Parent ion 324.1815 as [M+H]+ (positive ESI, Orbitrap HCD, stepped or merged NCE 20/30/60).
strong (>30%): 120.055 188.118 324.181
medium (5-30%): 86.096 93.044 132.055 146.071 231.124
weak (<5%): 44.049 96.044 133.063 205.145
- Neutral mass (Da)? 323.1746
- Ion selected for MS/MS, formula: C18H22N5O+
- What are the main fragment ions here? 231.124 C12H15N4O+, 188.118 C11H14N3+, 146.071 C8H8N3+, 132.055 C7H6N3+, 120.055 C6H6N3+
- Formula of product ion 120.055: C6H6N3+
- The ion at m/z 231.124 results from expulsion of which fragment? C6H7N
- What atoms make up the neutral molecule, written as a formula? C18H21N5O
- Structural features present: urea, benzene ring, pyridine
- SMILES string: CC(C)CC(NC(=O)Nc1ccccc1)c1nnc2ccccn12
